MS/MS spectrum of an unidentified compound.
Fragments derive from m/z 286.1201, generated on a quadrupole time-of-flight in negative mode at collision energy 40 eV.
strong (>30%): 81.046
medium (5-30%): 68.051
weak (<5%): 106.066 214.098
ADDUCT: [M-H]-
FORMULA: C15H17N3O3
GROUPS: carboxylic acid; amide; benzene ring; pyrazole
SMILES: CCn1nc(C)cc1C(=O)Nc1ccc(C)cc1C(=O)O
